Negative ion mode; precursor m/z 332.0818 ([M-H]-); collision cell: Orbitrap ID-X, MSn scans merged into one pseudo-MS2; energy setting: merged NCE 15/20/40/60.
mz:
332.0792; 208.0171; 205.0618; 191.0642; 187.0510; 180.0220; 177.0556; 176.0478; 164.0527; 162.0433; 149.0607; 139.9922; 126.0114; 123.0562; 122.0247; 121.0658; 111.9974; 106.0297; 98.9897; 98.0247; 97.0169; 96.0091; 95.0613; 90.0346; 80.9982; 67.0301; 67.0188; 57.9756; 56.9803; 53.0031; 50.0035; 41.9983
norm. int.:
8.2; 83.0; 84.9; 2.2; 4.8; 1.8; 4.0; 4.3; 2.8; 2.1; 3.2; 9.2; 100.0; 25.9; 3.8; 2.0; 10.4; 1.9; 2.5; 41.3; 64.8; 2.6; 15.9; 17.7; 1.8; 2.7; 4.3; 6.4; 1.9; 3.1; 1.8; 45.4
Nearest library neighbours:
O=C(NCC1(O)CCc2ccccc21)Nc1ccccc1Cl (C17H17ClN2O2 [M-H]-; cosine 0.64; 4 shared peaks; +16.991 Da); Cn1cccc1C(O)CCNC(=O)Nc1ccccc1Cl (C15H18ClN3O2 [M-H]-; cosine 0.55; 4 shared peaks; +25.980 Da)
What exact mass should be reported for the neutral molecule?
333.0880
Determine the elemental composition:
C16H16ClN3O3
Any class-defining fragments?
41.9983 = cyanate
Putative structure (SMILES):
CC(=NNC(=O)CCC(=O)Nc1ccccc1Cl)c1ccco1
Identify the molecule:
N-(2-chlorophenyl)-4-{2-[1-(2-furyl)ethylidene]hydrazino}-4-oxobutanamide
